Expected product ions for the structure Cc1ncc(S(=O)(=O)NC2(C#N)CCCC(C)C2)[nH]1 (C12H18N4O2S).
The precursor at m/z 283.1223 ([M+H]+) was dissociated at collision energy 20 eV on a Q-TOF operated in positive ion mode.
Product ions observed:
	110.0971 [0.093]
	112.1128 [0.094]
	131.0279 [0.148]
	145.0072 [0.082]
	162.0337 [0.069]
	256.1122 [1.000]
	283.1229 [0.172]
Ion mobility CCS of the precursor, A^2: 167.2
